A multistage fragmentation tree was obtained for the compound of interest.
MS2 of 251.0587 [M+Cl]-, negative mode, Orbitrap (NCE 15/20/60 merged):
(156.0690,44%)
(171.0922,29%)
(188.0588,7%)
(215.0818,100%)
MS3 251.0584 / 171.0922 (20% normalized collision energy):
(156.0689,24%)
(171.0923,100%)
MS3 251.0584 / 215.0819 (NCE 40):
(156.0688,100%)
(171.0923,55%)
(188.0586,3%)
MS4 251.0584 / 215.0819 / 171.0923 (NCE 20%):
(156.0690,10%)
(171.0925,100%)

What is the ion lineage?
C12H12ClN2O2-, minus CHClO2 gives C11H11N2-
C12H12ClN2O2-, minus ClH gives C12H11N2O2-, minus CO2 gives C11H11N2-
Neutral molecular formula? C12H12N2O2. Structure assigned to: 5-ethyl-2-phenyl-1H-imidazole-4-carboxylic acid. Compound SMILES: CCc1[nH]c(-c2ccccc2)nc1C(=O)O.
